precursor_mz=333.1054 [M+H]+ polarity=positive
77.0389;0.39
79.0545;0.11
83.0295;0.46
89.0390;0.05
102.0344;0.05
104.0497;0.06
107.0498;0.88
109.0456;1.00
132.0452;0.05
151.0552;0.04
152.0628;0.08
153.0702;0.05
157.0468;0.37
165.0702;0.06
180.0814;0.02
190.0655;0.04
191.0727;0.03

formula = C17H14F2N2O3
precursor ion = C17H15F2N2O3+
smiles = O=C(Cc1noc2ccccc12)NCc1cccc(OC(F)F)c1
name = 2-(1,2-benzoxazol-3-yl)-N-{[3-(difluoromethoxy)phenyl]methyl}acetamide
instrument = Bruker timsTOF Pro 2
collision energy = 60 eV
ccs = 178.6
